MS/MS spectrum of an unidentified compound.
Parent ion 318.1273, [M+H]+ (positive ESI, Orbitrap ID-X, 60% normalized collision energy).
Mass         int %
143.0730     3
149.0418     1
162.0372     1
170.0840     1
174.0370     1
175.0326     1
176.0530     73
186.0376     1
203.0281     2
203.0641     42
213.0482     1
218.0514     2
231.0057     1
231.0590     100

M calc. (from [M+H]+): 318.1273 - 1.0073 = 317.1200 Da
The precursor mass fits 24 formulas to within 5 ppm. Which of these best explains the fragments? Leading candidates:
C8H21ClFN7OS -0.2 ppm, 77%
C10H18F3N3O5 +0.5 ppm, 98%
C16H19N3O2S +0.7 ppm, 100%
C11H20ClN7S +3.4 ppm, 79%
Most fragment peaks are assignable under C16H19N3O2S, so it is kept (+0.7 ppm, RDBE 9).
Fragment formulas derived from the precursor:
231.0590 C12H11N2OS+, loss of morpholine (C4H9NO)
203.0641 C11H11N2S+, loss of C5H9NO2
Structural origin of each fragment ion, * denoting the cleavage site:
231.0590 *C(=O)c1cc2c3c(sc2nc1N)CCCC3
203.0641 *c1cc2c3c(sc2nc1N)CCCC3
Structure: Nc1nc2sc3c(c2cc1C(=O)N1CCOCC1)CCCC3 (C16H19N3O2S).
Some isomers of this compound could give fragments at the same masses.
